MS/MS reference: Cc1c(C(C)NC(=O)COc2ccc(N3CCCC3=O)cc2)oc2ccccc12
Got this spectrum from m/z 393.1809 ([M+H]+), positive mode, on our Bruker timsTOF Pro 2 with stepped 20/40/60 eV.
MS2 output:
261.1238 = 8%, 235.1084 = 3%, 190.0862 = 4%, 178.0871 = 6%, 162.0915 = 3%, 159.0811 = 100%, 144.0574 = 4%, 131.0860 = 7%, 131.0496 = 8%, 129.0695 = 2%, 91.0545 = 8%
Collision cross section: 191.0
